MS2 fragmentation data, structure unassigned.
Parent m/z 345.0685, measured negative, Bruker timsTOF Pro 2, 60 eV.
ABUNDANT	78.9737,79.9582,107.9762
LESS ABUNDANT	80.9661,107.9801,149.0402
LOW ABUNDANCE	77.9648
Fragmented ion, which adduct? [M-H]-. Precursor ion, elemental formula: C14H18ClN2O4S-. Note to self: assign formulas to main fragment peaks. 79.9582 O3S-; 78.9737 HNO2S-; 77.9648 NO2S-. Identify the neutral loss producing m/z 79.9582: C14H18ClN2O. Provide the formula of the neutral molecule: C14H19ClN2O4S. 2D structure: c1cc(Cl)ccc1CC(CNS(=O)(=O)N1CCCC1)C(=O)O.
